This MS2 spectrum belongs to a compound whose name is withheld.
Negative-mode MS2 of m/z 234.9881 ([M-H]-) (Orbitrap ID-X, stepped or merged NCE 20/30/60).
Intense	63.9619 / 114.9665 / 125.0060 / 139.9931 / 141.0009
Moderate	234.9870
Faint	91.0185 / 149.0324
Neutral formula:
C8H6F2O4S
Functional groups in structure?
carboxylic acid, benzene ring
2D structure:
O=C(O)c1ccc(S(=O)(=O)C(F)F)cc1
